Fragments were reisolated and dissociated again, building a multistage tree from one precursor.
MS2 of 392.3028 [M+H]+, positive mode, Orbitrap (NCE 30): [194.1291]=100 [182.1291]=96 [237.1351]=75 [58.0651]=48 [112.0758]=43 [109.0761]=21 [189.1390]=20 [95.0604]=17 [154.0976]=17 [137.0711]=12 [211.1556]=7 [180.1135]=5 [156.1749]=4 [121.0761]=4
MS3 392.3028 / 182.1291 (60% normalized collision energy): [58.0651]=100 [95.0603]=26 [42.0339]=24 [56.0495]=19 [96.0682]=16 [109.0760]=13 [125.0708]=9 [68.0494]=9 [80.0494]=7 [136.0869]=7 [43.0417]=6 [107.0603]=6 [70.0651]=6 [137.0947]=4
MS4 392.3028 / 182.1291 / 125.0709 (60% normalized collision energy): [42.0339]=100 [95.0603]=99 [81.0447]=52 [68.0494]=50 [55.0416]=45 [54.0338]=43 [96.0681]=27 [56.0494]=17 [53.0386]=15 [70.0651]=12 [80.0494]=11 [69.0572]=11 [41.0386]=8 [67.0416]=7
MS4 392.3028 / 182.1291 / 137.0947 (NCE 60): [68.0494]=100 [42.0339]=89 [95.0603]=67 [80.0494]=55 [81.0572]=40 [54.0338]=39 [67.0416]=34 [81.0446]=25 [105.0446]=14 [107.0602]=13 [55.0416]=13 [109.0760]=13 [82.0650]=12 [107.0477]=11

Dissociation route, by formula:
C21H38N5O2+, minus C12H22N2O gives C9H16N3O+, minus C3H7N gives C6H9N2O+
C21H38N5O2+, minus C12H22N2O gives C9H16N3O+, minus C2H5O gives C7H11N3+
Anyone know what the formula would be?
C21H37N5O2
Annotation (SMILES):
CCC1(CC)CCC(NC(=O)NCC2OCCN(C)C2c2cnn(C)c2)CC1
